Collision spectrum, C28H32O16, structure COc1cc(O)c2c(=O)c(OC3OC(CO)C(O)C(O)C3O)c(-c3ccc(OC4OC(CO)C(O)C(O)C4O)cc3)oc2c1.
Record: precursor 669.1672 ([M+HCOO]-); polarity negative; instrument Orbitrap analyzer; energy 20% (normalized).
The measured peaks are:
299.0549 / 66
461.1070 / 100
